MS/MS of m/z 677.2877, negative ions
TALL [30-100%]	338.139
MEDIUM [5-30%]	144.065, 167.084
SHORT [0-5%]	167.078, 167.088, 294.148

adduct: [2M-H]-
formula: C20H21NO4
rdbe: 11
smiles: O=C(O)CC1CN(C(=O)C(c2ccccc2)c2ccccc2)CCO1
instrument: Bruker timsTOF Pro 2
collision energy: 40 eV
ccs: 255.3
